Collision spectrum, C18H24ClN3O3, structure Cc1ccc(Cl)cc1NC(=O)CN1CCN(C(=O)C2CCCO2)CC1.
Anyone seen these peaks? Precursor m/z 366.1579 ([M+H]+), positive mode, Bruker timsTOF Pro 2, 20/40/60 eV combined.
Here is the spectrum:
366.158:999(C18H25ClN3O3+)  197.129:803(C10H17N2O2+)  99.092:714(C5H11N2+)  268.121:701(C13H19ClN3O+)  71.049:371(C4H7O+)
